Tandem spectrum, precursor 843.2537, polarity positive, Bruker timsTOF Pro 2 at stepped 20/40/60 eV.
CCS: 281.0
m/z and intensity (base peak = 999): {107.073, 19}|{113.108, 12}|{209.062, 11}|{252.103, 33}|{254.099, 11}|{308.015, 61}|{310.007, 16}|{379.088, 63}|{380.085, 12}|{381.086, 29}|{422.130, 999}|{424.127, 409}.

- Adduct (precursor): [2M+H]+
- Formula: C20H24ClN3O3S
- Write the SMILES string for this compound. CCN1CCN(C(=O)c2cc(S(=O)(=O)N(C)c3ccccc3)ccc2Cl)CC1
- Structure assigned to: 4-chloro-3-(4-ethylpiperazine-1-carbonyl)-N-methyl-N-phenylbenzene-1-sulfonamide
